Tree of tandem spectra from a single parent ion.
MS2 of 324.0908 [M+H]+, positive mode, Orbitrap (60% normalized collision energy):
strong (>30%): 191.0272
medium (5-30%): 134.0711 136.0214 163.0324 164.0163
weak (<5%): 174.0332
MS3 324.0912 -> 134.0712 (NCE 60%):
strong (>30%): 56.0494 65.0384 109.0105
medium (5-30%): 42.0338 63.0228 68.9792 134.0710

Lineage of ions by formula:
C16H14N5OS+ -(C9H6N2OS)-> C7H8N3+
formula	C16H13N5OS
smiles	Cc1cn2nc(C(=O)Nc3nc4c(C)cccc4s3)ccc2n1
